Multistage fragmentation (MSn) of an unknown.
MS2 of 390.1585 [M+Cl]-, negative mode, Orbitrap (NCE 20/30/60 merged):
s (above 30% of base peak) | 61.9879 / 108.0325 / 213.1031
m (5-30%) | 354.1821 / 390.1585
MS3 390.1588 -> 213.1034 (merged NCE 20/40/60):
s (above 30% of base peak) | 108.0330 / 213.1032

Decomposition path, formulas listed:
C20H25ClN3O3- -(C7H12ClNO2)-> C13H13N2O-
Q: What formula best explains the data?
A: C20H25N3O3
Q: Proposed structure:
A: Cc1cccc(Oc2ccc(NC(=O)NC3(C)CCOCC3)cn2)c1C
